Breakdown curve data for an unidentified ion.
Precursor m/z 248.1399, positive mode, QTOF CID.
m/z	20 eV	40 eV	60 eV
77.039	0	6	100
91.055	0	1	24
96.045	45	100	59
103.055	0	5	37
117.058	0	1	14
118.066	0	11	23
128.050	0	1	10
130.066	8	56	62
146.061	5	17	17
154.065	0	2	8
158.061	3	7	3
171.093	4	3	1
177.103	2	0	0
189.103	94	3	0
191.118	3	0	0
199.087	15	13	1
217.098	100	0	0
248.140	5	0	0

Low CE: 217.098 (C12H13N2O2+) most intense. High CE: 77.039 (C6H5+) most intense.
Q: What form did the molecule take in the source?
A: [M+H]+
Q: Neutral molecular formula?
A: C13H17N3O2
Q: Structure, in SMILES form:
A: CNC(=O)c1ccccc1NC1CCN(C)C1=O
